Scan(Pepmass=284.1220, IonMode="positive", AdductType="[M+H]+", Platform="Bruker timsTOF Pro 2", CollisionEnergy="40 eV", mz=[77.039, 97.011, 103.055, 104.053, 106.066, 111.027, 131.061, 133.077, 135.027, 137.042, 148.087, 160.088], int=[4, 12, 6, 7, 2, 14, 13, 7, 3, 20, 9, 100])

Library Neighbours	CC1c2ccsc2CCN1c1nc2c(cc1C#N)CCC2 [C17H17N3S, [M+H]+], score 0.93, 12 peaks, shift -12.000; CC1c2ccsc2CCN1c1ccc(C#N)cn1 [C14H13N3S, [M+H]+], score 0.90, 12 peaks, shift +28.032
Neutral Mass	283.1143
Candidate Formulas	C16H17N3S (+1.4 ppm), C10H19F2N3O2S (-6.6 ppm), C8H13F4N7 (-7.5 ppm), C12H23ClFNOS (-9.1 ppm); 22 CHNOPSFCl formulas within 10 ppm
Formula	C16H17N3S
Fragments	160.088 C9H10N3+, 137.042 C8H9S+, 131.061 C8H7N2+, 111.027 C6H7S+, 97.011 C5H5S+
Smiles	Cc1cc(C)c(C#N)c(N2CCc3sccc3C2C)n1
Name	4,6-dimethyl-2-{4-methyl-4H,5H,6H,7H-thieno[3,2-c]pyridin-5-yl}pyridine-3-carbonitrile
